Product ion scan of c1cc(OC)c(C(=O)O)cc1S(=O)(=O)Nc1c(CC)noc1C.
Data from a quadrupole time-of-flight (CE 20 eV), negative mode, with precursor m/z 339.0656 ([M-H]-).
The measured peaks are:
141.0023	10	C6H5O2S-
171.0121	100	C7H7O3S-
215.0026	6	C8H7O5S-
CCS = 189.0
